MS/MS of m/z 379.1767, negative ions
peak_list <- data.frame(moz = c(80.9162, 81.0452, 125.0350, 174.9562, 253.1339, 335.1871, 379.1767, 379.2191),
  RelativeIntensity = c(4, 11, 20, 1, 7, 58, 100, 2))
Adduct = [M-H]-
Candidate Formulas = C21H24N4O3 (-2.3 ppm), C11H25ClF4N8 (+3.4 ppm), C18H33FO3S2 (-4.0 ppm); 37 CHNOPSFCl formulas within 5 ppm
Formula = C21H24N4O3
Smiles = Cc1cc(C)c2cc(C(=O)N3CCC(n4ncc(C(=O)O)c4C)CC3)[nH]c2c1
Instrument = Orbitrap ID-X
Collision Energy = NCE 20%
